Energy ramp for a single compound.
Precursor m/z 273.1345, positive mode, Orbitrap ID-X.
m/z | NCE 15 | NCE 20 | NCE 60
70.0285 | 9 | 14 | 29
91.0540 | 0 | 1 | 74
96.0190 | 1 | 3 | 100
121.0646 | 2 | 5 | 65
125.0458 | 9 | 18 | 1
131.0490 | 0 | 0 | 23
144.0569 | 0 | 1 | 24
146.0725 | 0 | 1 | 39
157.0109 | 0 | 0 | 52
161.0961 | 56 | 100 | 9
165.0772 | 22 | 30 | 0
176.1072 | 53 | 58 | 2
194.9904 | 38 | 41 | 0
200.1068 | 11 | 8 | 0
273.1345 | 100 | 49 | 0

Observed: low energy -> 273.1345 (C14H17N4O2+) base peak; high energy -> 96.0190 (C3H2N3O+) base peak.
In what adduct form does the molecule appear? [M+H]+
Best-fit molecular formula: C14H16N4O2
Suggested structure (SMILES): COc1ccc(C2CCN(C(=O)c3cn[nH]n3)C2)cc1
